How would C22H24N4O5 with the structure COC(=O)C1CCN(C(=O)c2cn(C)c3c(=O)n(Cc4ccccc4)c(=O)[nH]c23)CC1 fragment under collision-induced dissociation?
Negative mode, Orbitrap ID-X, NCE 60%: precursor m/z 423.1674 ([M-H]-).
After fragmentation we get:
[
> Peak: 41.9980 / 39 <CNO->
> Peak: 121.0401 / 11
> Peak: 135.0559 / 13
> Peak: 230.0928 / 10
> Peak: 232.1092 / 22
> Peak: 235.1086 / 11
> Peak: 239.0701 / 19
> Peak: 247.0960 / 23
> Peak: 254.0931 / 15 <C14H12N3O2->
> Peak: 258.0882 / 10 <C13H12N3O3->
> Peak: 264.1352 / 21
> Peak: 290.1147 / 100
]
